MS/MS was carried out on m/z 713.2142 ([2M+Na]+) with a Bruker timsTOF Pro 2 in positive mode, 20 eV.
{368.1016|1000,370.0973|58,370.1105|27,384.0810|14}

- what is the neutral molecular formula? C15H18F3N3OS
- Which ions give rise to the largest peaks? 368.1016 C15H18F3N3NaOS+
- Calculate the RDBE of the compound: 7
